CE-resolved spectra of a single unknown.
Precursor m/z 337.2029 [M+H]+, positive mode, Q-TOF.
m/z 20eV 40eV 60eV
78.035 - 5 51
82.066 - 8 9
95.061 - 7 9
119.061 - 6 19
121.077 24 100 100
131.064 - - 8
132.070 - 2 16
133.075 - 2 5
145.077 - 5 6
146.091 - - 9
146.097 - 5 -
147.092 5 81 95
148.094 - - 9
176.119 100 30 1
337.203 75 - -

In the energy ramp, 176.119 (C10H14N3+) starts as the base peak and 121.077 (C7H9N2+) ends as it.
1. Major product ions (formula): 176.119 C10H14N3+; 147.092 C9H11N2+; 132.070 C8H8N2+; 121.077 C7H9N2+; 119.061 C7H7N2+; 78.035 C5H4N+
2. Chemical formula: C20H24N4O
3. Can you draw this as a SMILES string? O=C(CN1CCN(c2ccccn2)CC1)N1CCCc2ccccc21
